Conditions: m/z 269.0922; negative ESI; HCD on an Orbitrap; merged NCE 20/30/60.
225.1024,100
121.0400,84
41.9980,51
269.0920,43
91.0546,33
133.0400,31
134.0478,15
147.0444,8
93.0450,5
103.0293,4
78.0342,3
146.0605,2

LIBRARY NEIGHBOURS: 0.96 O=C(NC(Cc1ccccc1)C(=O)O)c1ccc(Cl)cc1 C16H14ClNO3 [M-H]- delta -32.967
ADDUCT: [M-H]-
FORMULA: C15H14N2O3
FRAGMENTS: 225.1024 C14H13N2O-; 121.0400 C6H5N2O-; 41.9980 CNO-
DIAGNOSTIC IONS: 41.9980 = cyanate
SMILES: O=C(NC(Cc1ccccc1)C(=O)O)c1cccnc1
